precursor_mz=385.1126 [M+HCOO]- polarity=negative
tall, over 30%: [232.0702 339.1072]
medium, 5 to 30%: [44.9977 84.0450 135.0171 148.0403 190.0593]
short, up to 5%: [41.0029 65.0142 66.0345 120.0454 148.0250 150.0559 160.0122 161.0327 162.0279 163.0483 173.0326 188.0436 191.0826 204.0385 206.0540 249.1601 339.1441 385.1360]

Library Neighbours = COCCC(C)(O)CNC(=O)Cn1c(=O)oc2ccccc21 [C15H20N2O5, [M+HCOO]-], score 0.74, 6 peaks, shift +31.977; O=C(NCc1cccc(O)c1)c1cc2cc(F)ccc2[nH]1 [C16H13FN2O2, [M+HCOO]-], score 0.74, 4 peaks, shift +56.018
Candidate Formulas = C15H15F3N4O2 (-0.9 ppm), C13H20N6OS2 (+1.2 ppm), C10H18F6N4S (-3.6 ppm), C9H21Cl2F3N6 (-3.8 ppm), C12H16F4N4O3 (-4.3 ppm); 39 CHNOPSFCl formulas within 5 ppm
Formula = C15H15F3N4O2
Fragments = 339.1072 C15H14F3N4O2-, 232.0702 C9H9F3N3O-, 190.0593 C7H7F3N3-
Smiles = O=C(CCc1ccc(=O)[nH]c1)N1CCn2nc(C(F)(F)F)cc2C1
Instrument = Orbitrap ID-X, MSn scans merged into one pseudo-MS2
Collision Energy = merged NCE 15/20/40/60
